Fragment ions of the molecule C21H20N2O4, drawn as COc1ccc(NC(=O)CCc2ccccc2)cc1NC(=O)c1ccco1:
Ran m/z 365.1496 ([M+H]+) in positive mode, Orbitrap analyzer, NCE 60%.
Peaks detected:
# intense (over 30%)
95.0124 / 165.0658
# moderate (5 to 30%)
137.0707 / 105.0695
# faint (up to 5%)
122.0472 / 123.0549 / 91.0541
